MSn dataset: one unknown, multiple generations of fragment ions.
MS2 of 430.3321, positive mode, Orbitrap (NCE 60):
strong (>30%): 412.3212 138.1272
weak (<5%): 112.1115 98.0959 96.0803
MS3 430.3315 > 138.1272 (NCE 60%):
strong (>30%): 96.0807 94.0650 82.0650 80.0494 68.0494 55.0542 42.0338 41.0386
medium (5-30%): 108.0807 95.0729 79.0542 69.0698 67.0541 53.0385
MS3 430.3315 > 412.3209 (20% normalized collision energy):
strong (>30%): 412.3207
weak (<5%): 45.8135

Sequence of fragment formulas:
C27H44NO3+ -(C18H28O3)-> C9H16N+
C27H44NO3+ -(H2O)-> C27H42NO2+
Q: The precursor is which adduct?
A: [M+H]+
Q: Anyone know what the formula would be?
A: C27H43NO3
Q: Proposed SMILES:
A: CC1CCC2N(C1)CC1C3CC4C(CC(=O)C5CC(O)CCC54C)C3CCC1C2(C)O
Q: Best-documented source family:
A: Liliaceae
